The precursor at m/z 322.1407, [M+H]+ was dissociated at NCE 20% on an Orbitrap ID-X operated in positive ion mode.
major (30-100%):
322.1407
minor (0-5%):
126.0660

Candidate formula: C16H15N7O
What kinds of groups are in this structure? alcohol, benzene ring, pyrazole
In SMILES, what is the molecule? OCCn1cc(Nc2ccc3nnc(-c4ccccc4)n3n2)cn1
